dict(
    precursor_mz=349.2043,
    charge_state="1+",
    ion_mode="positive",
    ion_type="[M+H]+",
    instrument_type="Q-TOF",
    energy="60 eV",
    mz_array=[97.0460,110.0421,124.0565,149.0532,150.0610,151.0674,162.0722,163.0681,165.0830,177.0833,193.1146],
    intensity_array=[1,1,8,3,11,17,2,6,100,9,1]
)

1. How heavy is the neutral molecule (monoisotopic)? 348.1962
2. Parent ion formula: C18H26FN4O2+
3. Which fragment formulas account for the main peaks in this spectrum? 165.0830 C9H10FN2+; 151.0674 C8H8FN2+; 150.0610 C8H7FN2+
4. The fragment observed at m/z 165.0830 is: C9H10FN2+
5. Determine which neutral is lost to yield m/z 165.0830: C9H16N2O2
6. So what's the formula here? C18H25FN4O2
7. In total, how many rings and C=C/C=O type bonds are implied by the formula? 8
8. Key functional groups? amide, lactam, aniline nitrogen, benzene ring, aryl fluoride
9. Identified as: 2-(8-fluoro-5-methyl-2,3,4,5-tetrahydro-1H-1,5-benzodiazepin-1-yl)-N-(2-oxoazepan-3-yl)acetamide
10. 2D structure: CN1CCCN(CC(=O)NC2CCCCNC2=O)c2cc(F)ccc21
